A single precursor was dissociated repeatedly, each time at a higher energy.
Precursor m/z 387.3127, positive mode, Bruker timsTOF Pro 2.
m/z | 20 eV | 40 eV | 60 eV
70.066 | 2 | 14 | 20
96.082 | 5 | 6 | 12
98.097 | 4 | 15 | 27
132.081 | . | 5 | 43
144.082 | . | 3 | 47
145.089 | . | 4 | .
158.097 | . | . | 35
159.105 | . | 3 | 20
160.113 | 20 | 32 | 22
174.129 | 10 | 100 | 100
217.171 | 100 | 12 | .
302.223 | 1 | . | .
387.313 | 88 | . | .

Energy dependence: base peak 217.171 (C14H21N2+) at low CE -> 174.129 (C12H16N+) at high CE.
Adduct: [M+H]+
Q: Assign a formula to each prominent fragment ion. 217.171 C14H21N2+, 174.129 C12H16N+, 160.113 C11H14N+, 159.105 C11H13N+, 158.097 C11H12N+, 144.082 C10H10N+, 132.081 C9H10N+, 98.097 C6H12N+
Assigned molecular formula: C23H38N4O
Assigned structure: CCCNC(=O)C1CCCN(Cc2ccccc2N(C)C2CCN(C)CC2)C1
